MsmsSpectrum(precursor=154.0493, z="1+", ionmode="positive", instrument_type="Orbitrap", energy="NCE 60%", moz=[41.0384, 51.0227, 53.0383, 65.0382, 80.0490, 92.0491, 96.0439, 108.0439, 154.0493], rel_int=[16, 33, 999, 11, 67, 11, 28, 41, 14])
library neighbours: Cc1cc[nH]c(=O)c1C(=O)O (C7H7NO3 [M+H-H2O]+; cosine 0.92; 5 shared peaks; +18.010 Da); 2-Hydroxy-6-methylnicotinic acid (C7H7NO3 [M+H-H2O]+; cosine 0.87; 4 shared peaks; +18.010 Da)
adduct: [M+H]+
neutral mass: 153.0426
candidate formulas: C5H9F2NS (-2.3 ppm), C7H7NO3 (-3.7 ppm)
formula: C7H7NO3
fragments: 108.0439 C6H6NO+, 80.0490 C5H6N+
smiles: O=C(O)c1coc(C2CC2)n1
